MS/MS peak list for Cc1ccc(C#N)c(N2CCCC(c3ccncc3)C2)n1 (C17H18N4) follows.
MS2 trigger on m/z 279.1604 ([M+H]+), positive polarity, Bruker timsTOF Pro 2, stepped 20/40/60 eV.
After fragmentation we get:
strong (>30%): 120.081 [C8H10N+] 279.161 [C17H19N4+]
medium (5-30%): 117.058 [C8H7N+] 118.065 [C8H8N+] 130.066 [C9H8N+] 132.080 [C9H10N+] 146.097 [C10H12N+] 160.088 [C9H10N3+]
weak (<5%): 77.039 [C6H5+] 91.055 [C7H7+] 92.050 [C6H6N+] 93.058 [C6H7N+] 104.050 [C7H6N+] 105.058 [C7H7N+] 144.082 [C10H10N+]
Ion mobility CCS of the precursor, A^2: 168.3
